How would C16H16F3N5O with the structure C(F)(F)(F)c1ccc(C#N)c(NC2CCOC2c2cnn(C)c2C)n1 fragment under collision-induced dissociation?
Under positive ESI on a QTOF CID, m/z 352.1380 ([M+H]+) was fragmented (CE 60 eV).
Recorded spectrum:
238.060	6
226.060	9
208.032	5
206.053	6
200.043	41
198.047	12
186.046	4
180.037	100
173.033	14
171.017	16
168.056	9
168.037	6
153.026	70
146.022	9
131.061	4
130.040	10
126.016	22
109.077	22
103.030	8
97.077	10
CCS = 176.4
